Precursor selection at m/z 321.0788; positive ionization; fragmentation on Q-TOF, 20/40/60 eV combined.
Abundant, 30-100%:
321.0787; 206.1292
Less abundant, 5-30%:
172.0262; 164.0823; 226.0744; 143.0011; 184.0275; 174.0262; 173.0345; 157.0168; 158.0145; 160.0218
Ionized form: [M+H]+. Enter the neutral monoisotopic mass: 320.0710. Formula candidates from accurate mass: C11H17ClN4O3S (+1.7 ppm), C17H9FN4O2 (+1.8 ppm), C11H16F4O4S (+3.1 ppm), C13H15ClF2N2O3 (-7.5 ppm); 80 CHNOPSFCl formulas within 10 ppm. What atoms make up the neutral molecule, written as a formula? C11H17ClN4O3S. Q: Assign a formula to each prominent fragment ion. 226.0744 C10H13ClN3O+, 206.1292 C11H16N3O+, 184.0275 C7H7ClN3O+, 172.0262 C6H7ClN3O+, 164.0823 C8H10N3O+, 157.0168 C6H6ClN2O+, 143.0011 C5H4ClN2O+. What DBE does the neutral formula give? 5. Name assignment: rac-[(3R,4R)-1-(5-chloro-2-methoxypyrimidin-4-yl)-4-methylpyrrolidin-3-yl]methanesulfonamide. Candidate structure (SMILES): COc1ncc(Cl)c(N2CC(C)C(CS(N)(=O)=O)C2)n1.
